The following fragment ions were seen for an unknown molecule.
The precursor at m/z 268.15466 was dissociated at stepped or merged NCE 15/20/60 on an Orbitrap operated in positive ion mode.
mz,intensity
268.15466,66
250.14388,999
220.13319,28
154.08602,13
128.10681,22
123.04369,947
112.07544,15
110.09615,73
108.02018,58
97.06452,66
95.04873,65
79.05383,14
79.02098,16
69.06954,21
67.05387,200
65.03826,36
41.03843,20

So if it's [M+H]+, the molecule itself is 268.15466 - 1.0073 = 267.1474 Da.
Candidates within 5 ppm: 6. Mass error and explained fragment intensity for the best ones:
C14H21NO4 +1.2 ppm, 99%
C7H21N7O2S -1.3 ppm, 57%
C12H23F2NOS +2.0 ppm, 55%
C11H22FNO5 -3.1 ppm, 42%
Scoring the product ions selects C14H21NO4 (mass error +1.2 ppm, RDBE 5).
Identify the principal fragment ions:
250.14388 C14H20NO3+, loss of water (H2O)
123.04369 C7H7O2+, loss of C7H15NO2
110.09615 C7H12N+, loss of C7H10O4
108.02018 C6H4O2+, loss of C8H18NO2
97.06452 C6H9O+, loss of C8H13NO3
95.04873 C6H7O+, loss of C8H15NO3
67.05387 C5H7+, loss of C9H15NO4
65.03826 C5H5+, loss of C9H17NO4
Conclusion: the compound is CCc1occc1C(=O)N(C)CC1(O)CCOCC1, formula C14H21NO4.
